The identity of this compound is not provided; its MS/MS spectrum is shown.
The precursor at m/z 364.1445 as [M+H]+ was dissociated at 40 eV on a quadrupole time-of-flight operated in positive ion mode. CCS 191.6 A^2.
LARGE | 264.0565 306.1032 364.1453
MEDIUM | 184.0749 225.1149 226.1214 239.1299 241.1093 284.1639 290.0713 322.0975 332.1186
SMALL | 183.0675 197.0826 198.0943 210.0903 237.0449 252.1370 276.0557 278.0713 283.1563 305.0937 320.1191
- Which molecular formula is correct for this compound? C16H21N5O3S
- Structural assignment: CCCn1cc(-c2nc3cc(S(N)(=O)=O)ccc3n2CCOC)cn1
